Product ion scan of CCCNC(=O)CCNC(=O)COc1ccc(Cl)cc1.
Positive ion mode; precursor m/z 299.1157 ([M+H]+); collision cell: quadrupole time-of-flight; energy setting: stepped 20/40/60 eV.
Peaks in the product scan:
| m/z | rel. int. |
|---|---|
| 77.039 | 12 |
| 109.040 | 6 |
| 111.000 | 37 |
| 112.040 | 44 |
| 113.016 | 16 |
| 114.092 | 20 |
| 141.011 | 57 |
| 186.032 | 9 |
| 198.032 | 36 |
| 240.043 | 100 |
| 299.115 | 12 |
